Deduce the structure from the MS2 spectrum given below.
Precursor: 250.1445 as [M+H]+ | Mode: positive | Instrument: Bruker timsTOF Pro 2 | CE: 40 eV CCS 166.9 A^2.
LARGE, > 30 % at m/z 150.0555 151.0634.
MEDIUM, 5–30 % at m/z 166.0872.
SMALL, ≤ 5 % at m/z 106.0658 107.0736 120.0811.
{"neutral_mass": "249.1365", "fragments": "166.0872 C9H12NO2+, 151.0634 C8H9NO2+, 150.0555 C8H8NO2+", "formula": "C14H19NO3", "rdbe": "6", "smiles": "CN(C)c1cccc(C(=O)OCC2CCCO2)c1"}
